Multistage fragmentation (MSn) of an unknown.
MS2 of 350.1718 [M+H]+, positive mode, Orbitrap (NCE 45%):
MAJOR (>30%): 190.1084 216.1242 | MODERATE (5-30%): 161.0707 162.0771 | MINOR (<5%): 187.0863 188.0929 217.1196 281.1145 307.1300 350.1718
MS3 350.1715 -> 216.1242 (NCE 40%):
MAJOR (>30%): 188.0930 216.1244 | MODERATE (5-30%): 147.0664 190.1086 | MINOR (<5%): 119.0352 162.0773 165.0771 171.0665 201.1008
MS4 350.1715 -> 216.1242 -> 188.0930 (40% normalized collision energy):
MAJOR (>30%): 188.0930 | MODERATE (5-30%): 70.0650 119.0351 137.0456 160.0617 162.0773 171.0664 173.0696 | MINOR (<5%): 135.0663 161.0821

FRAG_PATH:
C18H20N7O+ -(C7H6N2O)-> C11H14N5+ -(C2H4)-> C9H10N5+
FORMULA	C18H19N7O
NAME	6-[4-(1,3-benzoxazol-2-yl)piperazin-1-yl]-9-ethyl-9H-purine
SMILES	CCn1cnc2c(N3CCN(c4nc5ccccc5o4)CC3)ncnc21
